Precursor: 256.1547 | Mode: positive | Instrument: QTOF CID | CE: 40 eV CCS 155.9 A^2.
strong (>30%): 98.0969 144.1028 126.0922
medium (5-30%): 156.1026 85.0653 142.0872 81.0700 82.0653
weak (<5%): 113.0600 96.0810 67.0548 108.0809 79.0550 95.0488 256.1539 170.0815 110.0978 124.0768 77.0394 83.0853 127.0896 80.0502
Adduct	[M+H]+
Neutral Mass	255.1471
Precursor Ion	C13H22NO4+
Fragments	156.1026 C8H14NO2+, 144.1028 C7H14NO2+, 142.0872 C7H12NO2+, 126.0922 C7H12NO+, 98.0969 C6H12N+, 85.0653 C5H9O+, 82.0653 C5H8N+, 81.0700 C6H9+
Formula	C13H21NO4
Rdbe	4
Groups	carboxylic acid; amide; piperidine
Smiles	CC1(C(=O)O)CCN(C(=O)C2CCCOC2)CC1
Name	4-methyl-1-(oxane-3-carbonyl)piperidine-4-carboxylic acid
